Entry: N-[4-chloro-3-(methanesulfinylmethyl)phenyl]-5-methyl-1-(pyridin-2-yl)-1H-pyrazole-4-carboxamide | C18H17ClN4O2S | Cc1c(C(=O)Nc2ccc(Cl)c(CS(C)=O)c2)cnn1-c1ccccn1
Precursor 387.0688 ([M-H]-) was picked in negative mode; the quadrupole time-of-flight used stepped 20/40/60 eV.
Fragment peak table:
over 30%: [324.078]
5 to 30%: [93.046 [C5H5N2-]; 139.020; 158.072 [C9H8N3-]; 184.052 [C10H6N3O-]; 387.068 [C18H16ClN4O2S-]]
CCS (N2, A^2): 207.0
